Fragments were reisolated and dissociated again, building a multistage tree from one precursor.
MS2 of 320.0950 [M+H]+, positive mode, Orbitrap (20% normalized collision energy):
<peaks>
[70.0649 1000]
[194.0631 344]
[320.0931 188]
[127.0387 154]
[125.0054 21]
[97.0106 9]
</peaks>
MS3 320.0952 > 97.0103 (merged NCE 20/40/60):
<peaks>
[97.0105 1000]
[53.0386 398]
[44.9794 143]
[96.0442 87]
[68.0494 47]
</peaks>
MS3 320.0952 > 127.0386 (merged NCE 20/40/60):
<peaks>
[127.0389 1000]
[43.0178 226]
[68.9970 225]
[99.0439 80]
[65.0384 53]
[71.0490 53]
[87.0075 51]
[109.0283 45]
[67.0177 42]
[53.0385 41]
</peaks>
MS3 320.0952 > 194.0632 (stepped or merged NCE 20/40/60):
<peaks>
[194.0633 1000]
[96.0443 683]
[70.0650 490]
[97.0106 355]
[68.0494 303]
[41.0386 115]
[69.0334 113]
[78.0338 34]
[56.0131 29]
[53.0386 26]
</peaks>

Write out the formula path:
C16H18NO4S+ -(C11H13NO4)-> C5H5S+
C16H18NO4S+ -(C10H11NOS)-> C6H7O3+
C16H18NO4S+ -(C6H6O3)-> C10H12NOS+
Formula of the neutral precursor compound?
C16H17NO4S
Report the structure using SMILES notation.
c1(OC2CCN(C(=O)Cc3cccs3)C2)cc(C)oc(=O)c1
